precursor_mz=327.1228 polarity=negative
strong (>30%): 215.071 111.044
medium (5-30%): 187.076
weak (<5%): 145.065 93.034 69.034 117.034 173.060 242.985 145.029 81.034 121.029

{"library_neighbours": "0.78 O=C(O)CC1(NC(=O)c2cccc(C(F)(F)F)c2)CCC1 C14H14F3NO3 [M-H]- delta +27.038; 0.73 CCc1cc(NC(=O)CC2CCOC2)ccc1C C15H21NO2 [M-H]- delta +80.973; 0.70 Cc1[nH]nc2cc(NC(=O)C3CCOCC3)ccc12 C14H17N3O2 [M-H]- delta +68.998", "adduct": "[M-H]-", "neutral_mass": "328.1311", "formula": "C19H20O5", "smiles": "O=C1CCCC(O)=C1C(C1=C(O)CCCC1=O)c1ccc(O)cc1", "instrument": "Orbitrap ID-X", "collision_energy": "stepped or merged NCE 15/20/60"}
